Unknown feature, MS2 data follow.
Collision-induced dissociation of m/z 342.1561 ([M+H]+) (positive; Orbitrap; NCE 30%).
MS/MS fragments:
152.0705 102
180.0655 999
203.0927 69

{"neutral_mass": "341.1488", "precursor_ion": "C17H20N5O3+", "fragments": "203.0927 C10H11N4O+, 180.0655 C9H10NO3+, 152.0705 C8H10NO2+", "formula": "C17H19N5O3", "rdbe": "11", "groups": "amide, methoxy, pyridine", "smiles": "COc1cn(CC(=O)NCCc2nnc3ccccn23)c(C)cc1=O"}
